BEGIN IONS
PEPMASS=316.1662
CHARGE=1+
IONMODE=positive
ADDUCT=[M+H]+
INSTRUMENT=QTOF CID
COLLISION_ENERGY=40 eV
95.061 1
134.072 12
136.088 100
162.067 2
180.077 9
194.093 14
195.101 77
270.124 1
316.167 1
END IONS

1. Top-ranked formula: C17H21N3O3
2. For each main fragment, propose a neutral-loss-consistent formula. 194.093 C9H12N3O2+, 180.077 C8H10N3O2+, 136.088 C7H10N3+, 134.072 C7H8N3+
3. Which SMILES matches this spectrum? CCc1ccccc1OCc1nnc2n1CCC(C(=O)OC)C2
